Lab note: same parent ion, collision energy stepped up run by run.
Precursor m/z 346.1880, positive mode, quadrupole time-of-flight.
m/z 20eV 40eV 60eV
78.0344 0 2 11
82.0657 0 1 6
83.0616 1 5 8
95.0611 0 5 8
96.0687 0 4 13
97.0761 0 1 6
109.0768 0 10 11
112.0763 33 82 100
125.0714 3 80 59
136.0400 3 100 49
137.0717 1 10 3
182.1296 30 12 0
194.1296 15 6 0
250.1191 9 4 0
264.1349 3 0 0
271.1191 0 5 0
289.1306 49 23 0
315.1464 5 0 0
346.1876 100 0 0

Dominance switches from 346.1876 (C17H24N5O3+) to 112.0763 (C6H10NO+) across the collision energy range.
Which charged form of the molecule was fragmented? [M+H]+
What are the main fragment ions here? 289.1306 C14H17N4O3+, 194.1296 C10H16N3O+, 182.1296 C9H16N3O+, 137.0717 C7H9N2O+, 136.0400 C7H6NO2+, 125.0714 C6H9N2O+, 112.0763 C6H10NO+, 109.0768 C6H9N2+
Determine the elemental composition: C17H23N5O3
Proposed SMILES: COc1ncccc1C(=O)NCC1OCCN(C)C1c1cncn1C
What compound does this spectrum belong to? 2-methoxy-N-{[(2S,3S)-4-methyl-3-(1-methyl-1H-imidazol-5-yl)morpholin-2-yl]methyl}pyridine-3-carboxamide
